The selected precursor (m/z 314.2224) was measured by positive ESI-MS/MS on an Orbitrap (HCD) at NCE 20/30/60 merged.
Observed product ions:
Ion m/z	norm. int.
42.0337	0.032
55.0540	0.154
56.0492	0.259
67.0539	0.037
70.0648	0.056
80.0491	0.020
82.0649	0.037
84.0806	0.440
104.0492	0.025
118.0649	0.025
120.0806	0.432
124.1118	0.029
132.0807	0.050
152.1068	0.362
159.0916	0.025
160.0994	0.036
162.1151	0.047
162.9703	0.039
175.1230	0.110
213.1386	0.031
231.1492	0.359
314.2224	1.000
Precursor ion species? [M+H]+. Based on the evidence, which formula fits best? C19H27N3O. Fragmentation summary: 231.1492 C14H19N2O+; 175.1230 C11H15N2+; 152.1068 C9H14NO+; 120.0806 C8H10N+; 84.0806 C5H10N+; 70.0648 C4H8N+; 56.0492 C3H6N+; 55.0540 C4H7+. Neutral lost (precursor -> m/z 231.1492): C5H9N. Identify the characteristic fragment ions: 84.0806 = tetrahydropyridinium (piperidine type). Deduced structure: c1cccc(N2CCN(CC#CCOC3CCNCC3)CC2)c1.
